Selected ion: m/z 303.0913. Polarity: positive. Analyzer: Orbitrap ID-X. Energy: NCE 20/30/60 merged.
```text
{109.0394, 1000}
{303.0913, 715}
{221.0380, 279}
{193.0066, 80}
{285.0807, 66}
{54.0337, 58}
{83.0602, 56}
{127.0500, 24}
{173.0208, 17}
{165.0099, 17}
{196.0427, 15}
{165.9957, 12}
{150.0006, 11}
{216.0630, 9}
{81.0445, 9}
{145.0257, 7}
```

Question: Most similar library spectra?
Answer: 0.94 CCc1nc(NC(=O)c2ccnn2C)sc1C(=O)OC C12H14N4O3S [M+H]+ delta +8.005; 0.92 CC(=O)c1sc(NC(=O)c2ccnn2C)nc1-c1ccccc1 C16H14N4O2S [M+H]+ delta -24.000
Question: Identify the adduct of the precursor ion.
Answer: [M+H]+
Question: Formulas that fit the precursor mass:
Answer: C14H14N4O2S (+0.9 ppm), C13H16ClFN2O3 (+2.2 ppm), C11H15FN4O3S (-2.9 ppm), C12H19N2O3PS (-4.6 ppm); 24 CHNOPSFCl formulas within 5 ppm
Question: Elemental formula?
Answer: C14H14N4O2S
Question: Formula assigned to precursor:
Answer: C14H15N4O2S+
Question: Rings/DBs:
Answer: 10
Question: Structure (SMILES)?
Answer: c1cnn(C)c1C(=O)Nc1nc2ccc(OCC)cc2s1
